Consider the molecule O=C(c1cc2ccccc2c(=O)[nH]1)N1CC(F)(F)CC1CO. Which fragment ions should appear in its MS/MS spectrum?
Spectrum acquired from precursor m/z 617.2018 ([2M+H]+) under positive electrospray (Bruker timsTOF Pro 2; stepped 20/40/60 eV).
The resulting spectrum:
**less abundant (5-30%)** 190.050, 144.045
**abundant (above 30% of base peak)** 309.105, 172.040, 120.062
CCS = 242.8
